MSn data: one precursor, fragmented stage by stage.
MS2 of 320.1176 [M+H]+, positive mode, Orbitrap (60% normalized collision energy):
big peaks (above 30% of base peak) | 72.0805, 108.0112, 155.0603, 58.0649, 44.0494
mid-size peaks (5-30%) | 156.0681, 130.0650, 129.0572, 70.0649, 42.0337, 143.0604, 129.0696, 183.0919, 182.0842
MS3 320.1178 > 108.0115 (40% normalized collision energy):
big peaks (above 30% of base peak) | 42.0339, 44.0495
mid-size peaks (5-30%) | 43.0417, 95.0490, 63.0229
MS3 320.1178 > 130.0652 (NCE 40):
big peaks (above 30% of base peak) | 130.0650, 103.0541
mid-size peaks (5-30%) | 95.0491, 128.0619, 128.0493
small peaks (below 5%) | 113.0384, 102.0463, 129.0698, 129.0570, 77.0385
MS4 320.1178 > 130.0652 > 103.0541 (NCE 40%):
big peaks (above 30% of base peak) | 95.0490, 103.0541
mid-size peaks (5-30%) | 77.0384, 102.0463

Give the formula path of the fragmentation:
C14H18N5O2S+ -(C12H12N4)-> C2H6NO2S+
Which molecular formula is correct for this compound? C14H17N5O2S
SMILES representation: CN(C)S(=O)(=O)CCn1cc(-c2ccc3[nH]ccc3c2)nn1
